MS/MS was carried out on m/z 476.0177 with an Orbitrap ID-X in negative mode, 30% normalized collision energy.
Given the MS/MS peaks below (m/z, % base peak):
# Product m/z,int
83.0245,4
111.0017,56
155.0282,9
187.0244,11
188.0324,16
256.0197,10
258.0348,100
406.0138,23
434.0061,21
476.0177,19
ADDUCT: [M-H]-
CANDIDATE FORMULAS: C15H13F6N3O4S2 (-0.4 ppm), C19H9F2N3O10 (-1.3 ppm), C16H15ClF2N5O4PS (+2.3 ppm), C13H20Cl2F3NO8S (+2.3 ppm); 213 CHNOPSFCl formulas within 5 ppm
FORMULA: C15H13F6N3O4S2
PRECURSOR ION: C15H12F6N3O4S2-
CLASS: Benzenoids > Benzene and substituted derivatives > Sulfanilides
SMILES: CC(=O)Nc1nc(C)c(S(=O)(=O)Nc2ccc(C(O)(C(F)(F)F)C(F)(F)F)cc2)s1
